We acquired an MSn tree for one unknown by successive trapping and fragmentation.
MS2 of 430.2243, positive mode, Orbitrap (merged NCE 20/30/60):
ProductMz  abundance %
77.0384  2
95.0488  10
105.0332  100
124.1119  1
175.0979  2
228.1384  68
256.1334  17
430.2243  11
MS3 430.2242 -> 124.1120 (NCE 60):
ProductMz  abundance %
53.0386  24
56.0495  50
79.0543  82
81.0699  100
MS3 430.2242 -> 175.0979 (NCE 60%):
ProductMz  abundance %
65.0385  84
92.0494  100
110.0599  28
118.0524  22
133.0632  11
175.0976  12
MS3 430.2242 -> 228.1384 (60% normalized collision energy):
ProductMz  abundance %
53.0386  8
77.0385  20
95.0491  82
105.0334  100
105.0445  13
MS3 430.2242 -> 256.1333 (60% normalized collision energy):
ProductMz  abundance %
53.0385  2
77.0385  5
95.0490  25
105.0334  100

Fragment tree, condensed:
C25H28N5O2+ -(C17H14N4O2)-> C8H14N+
C25H28N5O2+ -(C16H17NO2)-> C9H11N4+
C25H28N5O2+ -(C10H10N4O)-> C15H18NO+
C25H28N5O2+ -(C9H10N4)-> C16H18NO2+
{"adduct": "[M+H]+", "formula": "C25H27N5O2", "smiles": "Cn1cnnc1-c1cccc(NC(=O)C2CC3CCCCC3N2C(=O)c2ccccc2)c1"}
